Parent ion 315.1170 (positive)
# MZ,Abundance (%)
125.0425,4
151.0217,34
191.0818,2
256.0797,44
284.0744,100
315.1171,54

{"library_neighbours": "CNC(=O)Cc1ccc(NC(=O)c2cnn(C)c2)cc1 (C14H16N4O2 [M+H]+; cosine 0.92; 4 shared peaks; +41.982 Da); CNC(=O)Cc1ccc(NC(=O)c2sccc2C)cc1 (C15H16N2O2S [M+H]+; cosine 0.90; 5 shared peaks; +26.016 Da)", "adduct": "[M+H]+", "formula": "C17H18N2O2S", "fragments": "284.0744 C16H14NO2S+; 256.0797 C15H14NOS+; 151.0217 C8H7OS+", "smiles": "CNC(=O)Cc1ccc(NC(=O)c2cc3c(s2)CCC3)cc1", "name": "N-{4-[(methylcarbamoyl)methyl]phenyl}-4H,5H,6H-cyclopenta[b]thiophene-2-carboxamide", "instrument": "Bruker timsTOF Pro 2", "collision_energy": "20 eV", "ccs": "181.3"}
